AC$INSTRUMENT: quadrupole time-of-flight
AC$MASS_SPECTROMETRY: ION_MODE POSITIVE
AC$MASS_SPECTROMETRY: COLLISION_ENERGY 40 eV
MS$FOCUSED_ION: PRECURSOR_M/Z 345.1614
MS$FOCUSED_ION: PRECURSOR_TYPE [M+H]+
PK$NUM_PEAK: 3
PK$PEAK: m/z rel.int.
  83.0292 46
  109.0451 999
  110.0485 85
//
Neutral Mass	344.1536
Formula	C19H21FN2O3
Fragments	109.0451 C7H6F+
Diagnostic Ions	109.0451 = fluorobenzyl
Smiles	O=C(c1cc(C2CC2)on1)N(Cc1ccc(F)cc1)C1CCOCC1
